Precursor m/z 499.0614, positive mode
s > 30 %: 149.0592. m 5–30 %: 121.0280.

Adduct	[M+H]+
Formula	C21H23IO6
Smiles	CCOc1ccc(C(=O)Oc2c(I)c(OCC)cc(OCC)c2C(C)=O)cc1
Instrument	Orbitrap ID-X
Collision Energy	NCE 30%
